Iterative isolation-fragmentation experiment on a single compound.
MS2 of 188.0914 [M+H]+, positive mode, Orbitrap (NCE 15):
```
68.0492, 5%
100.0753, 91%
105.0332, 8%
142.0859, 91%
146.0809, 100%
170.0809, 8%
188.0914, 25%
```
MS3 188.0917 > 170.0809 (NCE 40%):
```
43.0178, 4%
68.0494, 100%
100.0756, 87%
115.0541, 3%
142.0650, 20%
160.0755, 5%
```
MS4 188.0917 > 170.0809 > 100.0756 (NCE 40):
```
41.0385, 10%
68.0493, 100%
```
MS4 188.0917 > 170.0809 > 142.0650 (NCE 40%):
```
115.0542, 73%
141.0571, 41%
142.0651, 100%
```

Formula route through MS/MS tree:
C8H14NO4+ -(H2O)-> C8H12NO3+ -(C3H2O2)-> C5H10NO+
Based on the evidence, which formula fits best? C8H13NO4
Any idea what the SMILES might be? COC1CC(C(=O)O)N(C(C)=O)C1
